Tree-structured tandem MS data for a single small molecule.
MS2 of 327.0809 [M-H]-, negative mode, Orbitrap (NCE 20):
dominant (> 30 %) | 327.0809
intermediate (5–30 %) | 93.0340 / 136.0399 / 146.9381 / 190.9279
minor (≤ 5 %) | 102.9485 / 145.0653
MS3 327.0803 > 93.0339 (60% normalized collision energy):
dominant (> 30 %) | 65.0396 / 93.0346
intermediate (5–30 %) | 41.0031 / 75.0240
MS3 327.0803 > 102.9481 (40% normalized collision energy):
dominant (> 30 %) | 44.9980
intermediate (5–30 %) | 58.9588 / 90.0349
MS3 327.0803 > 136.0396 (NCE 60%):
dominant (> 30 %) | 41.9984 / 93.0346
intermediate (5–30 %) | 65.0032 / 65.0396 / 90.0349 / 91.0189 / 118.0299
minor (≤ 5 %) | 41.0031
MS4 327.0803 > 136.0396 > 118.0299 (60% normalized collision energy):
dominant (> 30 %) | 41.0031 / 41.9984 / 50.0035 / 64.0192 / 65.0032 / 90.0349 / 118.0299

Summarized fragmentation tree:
C17H15N2O3S- -(C11H10N2O2S)-> C6H5O-
C17H15N2O3S- -(C10H9NOS)-> C7H6NO2- -(H2O)-> C7H4NO-
formula	C17H16N2O3S
smiles	O=C(NN=Cc1cccc(OC2CSC2)c1)c1ccccc1O
